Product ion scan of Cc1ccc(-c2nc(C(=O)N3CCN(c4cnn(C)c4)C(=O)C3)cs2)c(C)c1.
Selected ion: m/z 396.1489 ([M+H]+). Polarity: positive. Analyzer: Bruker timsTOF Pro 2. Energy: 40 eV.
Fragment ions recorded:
strong (>30%): 216.048
medium (5-30%): 188.054 215.064 218.047 259.091 352.160
weak (<5%): 144.081 161.043 396.149
